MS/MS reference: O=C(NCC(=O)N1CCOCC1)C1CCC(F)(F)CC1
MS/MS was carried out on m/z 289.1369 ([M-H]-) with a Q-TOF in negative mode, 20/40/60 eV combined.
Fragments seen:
strong (>30%): 182.062 [C9H9FNO2-] 200.073 202.068 [C9H10F2NO2-] 220.079 [C9H12F2NO3-] 269.131 [C13H18FN2O3-] 289.138 [C13H19F2N2O3-]
medium (5-30%): 74.025 136.077 [C8H10NO-]
weak (<5%): 134.060 [C8H8NO-] 154.067 [C8H9FNO-] 180.066 [C9H10NO3-] 249.126 [C13H17N2O3-]
CCS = 165.1
